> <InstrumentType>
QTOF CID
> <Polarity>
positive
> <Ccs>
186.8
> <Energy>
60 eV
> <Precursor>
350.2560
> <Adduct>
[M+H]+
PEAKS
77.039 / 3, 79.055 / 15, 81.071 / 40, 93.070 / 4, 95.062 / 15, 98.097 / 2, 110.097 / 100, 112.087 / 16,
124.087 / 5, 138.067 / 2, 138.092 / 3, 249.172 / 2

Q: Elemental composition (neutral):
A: C18H31N5O2
Q: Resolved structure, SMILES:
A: C1CCCC(NCC(=O)Nc2c(C)n[nH]c2C)(C(=O)N(CC)CC)C1
